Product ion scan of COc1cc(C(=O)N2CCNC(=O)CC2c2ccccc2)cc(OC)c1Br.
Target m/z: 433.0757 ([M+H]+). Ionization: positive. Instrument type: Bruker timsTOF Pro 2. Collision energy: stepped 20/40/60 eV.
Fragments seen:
strong (>30%): 103.0545 [C8H7+] 131.0495 [C9H7O+]
medium (5-30%): 173.1076 [C11H13N2+] 242.9654 [C9H8BrO3+] 285.0232 [C11H14BrN2O2+] 286.0111
Collision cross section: 191.9
